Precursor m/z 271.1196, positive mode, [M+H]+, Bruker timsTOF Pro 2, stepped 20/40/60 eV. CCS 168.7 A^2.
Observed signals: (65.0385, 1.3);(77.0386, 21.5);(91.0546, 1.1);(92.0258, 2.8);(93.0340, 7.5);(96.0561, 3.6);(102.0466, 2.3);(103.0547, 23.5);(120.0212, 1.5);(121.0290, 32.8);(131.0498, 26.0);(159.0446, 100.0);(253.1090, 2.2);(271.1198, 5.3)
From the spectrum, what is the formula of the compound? C14H14N4O2. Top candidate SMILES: C#CCOc1ccc(C(=O)NCCc2nnc[nH]2)cc1.
